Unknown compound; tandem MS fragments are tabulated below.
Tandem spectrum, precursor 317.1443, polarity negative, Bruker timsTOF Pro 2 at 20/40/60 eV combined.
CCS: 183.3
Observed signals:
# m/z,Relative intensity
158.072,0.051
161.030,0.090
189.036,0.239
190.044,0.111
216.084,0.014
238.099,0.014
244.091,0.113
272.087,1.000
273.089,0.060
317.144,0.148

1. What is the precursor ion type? [M-H]-
2. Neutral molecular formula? C16H22N4OS
3. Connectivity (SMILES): Cc1ccc(-c2nnc(SC(C(=O)N(C)C)C(C)C)[nH]2)cc1
